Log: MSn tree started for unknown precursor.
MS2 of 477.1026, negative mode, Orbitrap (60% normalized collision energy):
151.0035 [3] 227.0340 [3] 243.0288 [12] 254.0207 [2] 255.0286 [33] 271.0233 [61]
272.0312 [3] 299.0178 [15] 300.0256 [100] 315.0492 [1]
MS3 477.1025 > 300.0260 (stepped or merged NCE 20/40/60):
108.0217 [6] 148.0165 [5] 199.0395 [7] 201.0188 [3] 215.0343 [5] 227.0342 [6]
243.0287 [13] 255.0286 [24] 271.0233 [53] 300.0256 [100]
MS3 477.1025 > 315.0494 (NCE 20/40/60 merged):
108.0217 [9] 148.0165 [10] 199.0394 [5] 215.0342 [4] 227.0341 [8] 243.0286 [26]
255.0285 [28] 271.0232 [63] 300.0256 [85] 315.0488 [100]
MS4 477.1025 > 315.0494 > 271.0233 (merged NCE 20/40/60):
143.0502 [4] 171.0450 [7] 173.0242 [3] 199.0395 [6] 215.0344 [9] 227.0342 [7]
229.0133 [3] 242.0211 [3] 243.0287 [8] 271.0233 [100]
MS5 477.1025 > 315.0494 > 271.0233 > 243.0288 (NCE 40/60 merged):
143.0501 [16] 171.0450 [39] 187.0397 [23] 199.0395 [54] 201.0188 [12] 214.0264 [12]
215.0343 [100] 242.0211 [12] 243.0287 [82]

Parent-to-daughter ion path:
C22H21O12- -(C7H13O5)-> C15H8O7-
C22H21O12- -(C6H10O5)-> C16H11O7- -(C2H4O)-> C14H7O6- -(CO)-> C13H7O5-
1. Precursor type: [M-H]-
2. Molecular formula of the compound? C22H22O12
3. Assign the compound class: Flavonoids / Flavonoid glycosides
4. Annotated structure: COc1c(-c2ccc(O)c(OC3OC(CO)C(O)C(O)C3O)c2)oc2cc(O)cc(O)c2c1=O
